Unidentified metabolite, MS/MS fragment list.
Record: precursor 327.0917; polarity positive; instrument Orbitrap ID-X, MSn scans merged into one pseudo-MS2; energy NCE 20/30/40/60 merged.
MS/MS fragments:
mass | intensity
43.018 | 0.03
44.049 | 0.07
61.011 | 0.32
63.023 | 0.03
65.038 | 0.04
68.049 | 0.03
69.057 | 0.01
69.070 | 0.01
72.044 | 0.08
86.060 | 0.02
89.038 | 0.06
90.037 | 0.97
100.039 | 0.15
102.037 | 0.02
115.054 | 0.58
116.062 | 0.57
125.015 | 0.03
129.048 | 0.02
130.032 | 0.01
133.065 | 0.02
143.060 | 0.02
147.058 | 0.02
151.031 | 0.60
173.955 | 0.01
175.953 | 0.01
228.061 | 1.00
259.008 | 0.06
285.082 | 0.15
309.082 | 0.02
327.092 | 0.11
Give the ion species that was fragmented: [M+H]+
Neutral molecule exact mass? 326.0856
State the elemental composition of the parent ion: C15H20ClN2O2S+
What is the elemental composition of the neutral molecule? C15H19ClN2O2S
Please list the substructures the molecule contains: amide; thioether; benzene ring; aryl chloride
Give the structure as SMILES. CC(=O)NCC(=O)N1CCSC(c2ccccc2Cl)CC1
